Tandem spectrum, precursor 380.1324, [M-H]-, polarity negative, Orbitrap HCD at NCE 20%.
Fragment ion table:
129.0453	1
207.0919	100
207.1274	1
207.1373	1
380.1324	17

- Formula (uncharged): C20H17F2N5O
- Which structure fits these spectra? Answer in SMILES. Cn1ncc(NC(=O)C(c2ccccc2)n2cnc3ccccc32)c1C(F)F
